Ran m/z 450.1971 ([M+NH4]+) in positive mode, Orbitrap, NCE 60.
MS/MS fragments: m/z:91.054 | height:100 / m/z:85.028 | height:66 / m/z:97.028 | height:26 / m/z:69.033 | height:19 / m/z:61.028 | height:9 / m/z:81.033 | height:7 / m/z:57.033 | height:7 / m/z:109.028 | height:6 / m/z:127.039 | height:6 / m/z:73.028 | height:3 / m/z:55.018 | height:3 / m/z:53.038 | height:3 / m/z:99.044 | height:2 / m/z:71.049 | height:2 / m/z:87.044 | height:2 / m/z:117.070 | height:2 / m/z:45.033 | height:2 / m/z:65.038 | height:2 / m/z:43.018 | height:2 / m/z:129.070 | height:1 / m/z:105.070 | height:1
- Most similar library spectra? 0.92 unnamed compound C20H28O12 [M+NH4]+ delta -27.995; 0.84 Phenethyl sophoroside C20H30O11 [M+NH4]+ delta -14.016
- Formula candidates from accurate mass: C19H28O11 (+0.3 ppm), C16H28F4N4OS2 (-1.8 ppm), C12H25F5N4O7 (-2.5 ppm), C12H25FN6O10 (+3.8 ppm); 94 CHNOPSFCl formulas within 5 ppm
- Write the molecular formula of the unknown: C19H28O11
- Can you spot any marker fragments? 91.054 = benzyl/tropylium
- Identify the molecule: Benzyl gentiobioside
- Structure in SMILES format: OCC1OC(OCC2OC(OCc3ccccc3)C(O)C(O)C2O)C(O)C(O)C1O
- What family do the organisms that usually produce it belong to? Rosaceae
